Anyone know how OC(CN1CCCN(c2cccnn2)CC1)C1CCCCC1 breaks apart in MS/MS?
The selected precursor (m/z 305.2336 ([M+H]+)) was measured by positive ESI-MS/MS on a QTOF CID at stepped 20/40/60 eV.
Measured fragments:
mz: [305.2340, 184.1698, 162.1031, 152.1185, 148.0874, 136.0873, 134.0719, 122.0716, 108.0558, 107.0606, 106.0402, 95.0603, 81.0444]
I: [79, 3, 22, 5, 3, 100, 15, 4, 37, 3, 3, 3, 6]
